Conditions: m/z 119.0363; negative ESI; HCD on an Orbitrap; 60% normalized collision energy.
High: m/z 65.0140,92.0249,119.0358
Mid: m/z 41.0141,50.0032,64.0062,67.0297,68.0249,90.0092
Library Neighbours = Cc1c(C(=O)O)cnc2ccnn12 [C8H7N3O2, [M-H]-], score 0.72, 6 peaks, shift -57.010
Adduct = [M-H]-
Neutral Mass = 120.0436
Formula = C5H4N4
Rdbe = 6
Np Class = Alkaloids; Pseudoalkaloids
Groups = imidazole, pyrimidine
Name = Purine
Smiles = c1ncc2[nH]cnc2n1
Reported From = Panax ginseng, Homo sapiens
